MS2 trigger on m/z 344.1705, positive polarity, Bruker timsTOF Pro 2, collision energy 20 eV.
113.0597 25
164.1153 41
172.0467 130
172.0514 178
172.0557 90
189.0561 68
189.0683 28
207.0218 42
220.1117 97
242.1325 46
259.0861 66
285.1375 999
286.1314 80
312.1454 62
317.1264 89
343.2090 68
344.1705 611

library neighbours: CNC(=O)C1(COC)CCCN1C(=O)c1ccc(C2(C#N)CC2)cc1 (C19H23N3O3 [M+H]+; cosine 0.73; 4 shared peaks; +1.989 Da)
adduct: [M+H]+
formula: C17H21N5O3
fragments: 312.1454 C16H18N5O2+, 286.1314 C14H16N5O2+, 172.0514 C9H6N3O+
smiles: CNC(=O)C1(COC)CCCN1C(=O)c1cnn(-c2cccnc2)c1
